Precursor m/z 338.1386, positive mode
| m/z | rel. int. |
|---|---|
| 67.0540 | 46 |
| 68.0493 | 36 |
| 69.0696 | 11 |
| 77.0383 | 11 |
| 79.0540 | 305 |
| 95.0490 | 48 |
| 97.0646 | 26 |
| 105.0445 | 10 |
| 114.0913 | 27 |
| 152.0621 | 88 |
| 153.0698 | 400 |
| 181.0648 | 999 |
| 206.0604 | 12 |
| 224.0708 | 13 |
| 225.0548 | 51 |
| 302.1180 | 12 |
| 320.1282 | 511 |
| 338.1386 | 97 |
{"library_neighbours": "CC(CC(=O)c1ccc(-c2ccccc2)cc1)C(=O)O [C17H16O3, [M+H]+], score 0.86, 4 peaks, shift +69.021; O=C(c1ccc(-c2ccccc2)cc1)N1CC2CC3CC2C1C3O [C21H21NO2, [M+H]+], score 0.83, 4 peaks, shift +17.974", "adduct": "[M+H]+", "neutral_mass": "337.1314", "formula": "C20H19NO4", "fragments": "320.1282 C20H18NO3+; 181.0648 C13H9O+; 153.0698 C12H9+", "neutral_losses": "H2O (water) to 320.1282", "rdbe": "12", "groups": "carboxylic acid; amide; benzene ring", "smiles": "c1ccc(C(=O)NC2CC3CCC2O3)c(-c2ccccc2C(=O)O)c1", "instrument": "Orbitrap ID-X", "collision_energy": "merged NCE 15/20/30/60"}
